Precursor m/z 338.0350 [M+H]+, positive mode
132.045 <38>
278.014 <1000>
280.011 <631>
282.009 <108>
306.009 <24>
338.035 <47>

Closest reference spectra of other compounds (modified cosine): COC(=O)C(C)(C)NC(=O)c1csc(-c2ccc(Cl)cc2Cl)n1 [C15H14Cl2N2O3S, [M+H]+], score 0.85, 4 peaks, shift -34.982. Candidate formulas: C16H13Cl2NO3 (+1.4 ppm), C15H7N5O3S (+2.3 ppm), C12H14ClF2N3S2 (-2.5 ppm), C7H14ClF2N5O2S2 (+9.4 ppm); 107 CHNOPSFCl formulas within 10 ppm. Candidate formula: C16H13Cl2NO3. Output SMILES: c1ccc(CC(=O)OC)cc1NC(=O)c1c(Cl)cccc1Cl. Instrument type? Bruker timsTOF Pro 2. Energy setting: 20 eV. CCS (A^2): 171.2.
